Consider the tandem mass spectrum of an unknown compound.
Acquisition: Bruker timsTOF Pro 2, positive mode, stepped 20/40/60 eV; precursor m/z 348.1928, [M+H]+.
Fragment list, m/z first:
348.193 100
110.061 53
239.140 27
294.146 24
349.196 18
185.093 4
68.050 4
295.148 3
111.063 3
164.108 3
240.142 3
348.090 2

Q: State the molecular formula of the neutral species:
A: C18H25N3O4
Q: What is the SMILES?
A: n1oc(C)c(CN(Cc2c(C)noc2C)C(=O)COCC2CC2)c1C
Q: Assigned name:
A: 2-(cyclopropylmethoxy)-N,N-bis[(3,5-dimethyl-1,2-oxazol-4-yl)methyl]acetamide
